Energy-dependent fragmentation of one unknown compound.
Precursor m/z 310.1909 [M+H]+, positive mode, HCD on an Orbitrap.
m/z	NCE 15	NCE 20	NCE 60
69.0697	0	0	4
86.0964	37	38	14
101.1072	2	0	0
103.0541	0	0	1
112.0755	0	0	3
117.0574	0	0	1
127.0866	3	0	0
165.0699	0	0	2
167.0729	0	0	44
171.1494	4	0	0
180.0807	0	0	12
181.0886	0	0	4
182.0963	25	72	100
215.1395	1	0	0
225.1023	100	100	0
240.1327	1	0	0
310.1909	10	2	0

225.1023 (C14H13N2O+) is most intense at low collision energy but is overtaken by 182.0963 (C13H12N+) at high collision energy.
Major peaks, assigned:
225.1023 C14H13N2O+; 182.0963 C13H12N+; 180.0807 C13H10N+; 86.0964 C5H12N+
Deduce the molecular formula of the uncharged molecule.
C19H23N3O
Structure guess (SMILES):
O=C(NC(Cc1ccccn1)c1ccccc1)N1CCCCC1
